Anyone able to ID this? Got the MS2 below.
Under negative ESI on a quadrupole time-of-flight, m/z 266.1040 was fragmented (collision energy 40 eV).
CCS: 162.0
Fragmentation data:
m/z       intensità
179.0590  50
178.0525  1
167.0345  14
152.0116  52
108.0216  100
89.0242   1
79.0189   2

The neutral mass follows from [M-H]- as 266.1040 + 1.0073 = 267.1113 Da.
Candidates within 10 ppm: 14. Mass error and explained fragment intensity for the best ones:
C13H17NO5 +2.3 ppm, 100%
C11H19F2NO2S +3.1 ppm, 99%
C8H18ClN5O3 +5.5 ppm, 99%
C7H18N5O4P +6.1 ppm, 100%
C11H14FN5O2 -7.0 ppm, 70%
Result: C13H17NO5 (+2.3 ppm, RDBE 6). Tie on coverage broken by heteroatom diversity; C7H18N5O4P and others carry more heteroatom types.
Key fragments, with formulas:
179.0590 C9H9NO3-, loss of C4H7O2
167.0345 C8H7O4-, loss of C5H9NO
152.0116 C7H4O4-, loss of C6H12NO
108.0216 C6H4O2-, loss of C7H12NO3
Fragment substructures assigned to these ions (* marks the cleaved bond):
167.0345 *OC(=O)c1cc(OC)ccc1O
152.0116 *OC(=O)c1cc(O*)ccc1O
108.0216 *Oc1ccc(O)c(*)c1
Confirmed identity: 1-(ethylcarbamoyl)ethyl 2-hydroxy-5-methoxybenzoate, C13H17NO5, O(C)c1ccc(O)c(C(=O)OC(C)C(=O)NCC)c1
